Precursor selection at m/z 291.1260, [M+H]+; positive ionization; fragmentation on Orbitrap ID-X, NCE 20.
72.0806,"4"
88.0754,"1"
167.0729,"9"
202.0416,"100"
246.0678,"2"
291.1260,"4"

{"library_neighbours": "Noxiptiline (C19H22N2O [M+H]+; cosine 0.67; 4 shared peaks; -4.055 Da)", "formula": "C16H19ClN2O", "fragments": "202.0416 C12H9ClN+; 167.0729 C12H9N+; 72.0806 C4H10N+", "smiles": "CN(C)CCOC(c1ccc(Cl)cc1)c1ccccn1", "name": "carbinoxamine"}
